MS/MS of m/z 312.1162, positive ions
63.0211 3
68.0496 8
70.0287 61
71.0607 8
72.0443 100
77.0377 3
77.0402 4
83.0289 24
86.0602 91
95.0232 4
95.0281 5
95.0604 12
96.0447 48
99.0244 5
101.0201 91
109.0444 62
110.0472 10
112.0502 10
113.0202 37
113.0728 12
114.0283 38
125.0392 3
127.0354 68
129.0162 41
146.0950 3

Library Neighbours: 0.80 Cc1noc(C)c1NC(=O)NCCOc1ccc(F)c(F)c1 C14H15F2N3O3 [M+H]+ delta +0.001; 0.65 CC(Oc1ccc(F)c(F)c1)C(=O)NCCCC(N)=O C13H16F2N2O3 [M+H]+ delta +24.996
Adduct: [M+H]+
Neutral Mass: 311.1081
Formula: C14H15F2N3O3
Smiles: Cc1noc(C)c1NC(=O)NCCOc1ccc(F)cc1F
Instrument: Bruker timsTOF Pro 2
Collision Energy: 60 eV
Ccs: 169.8
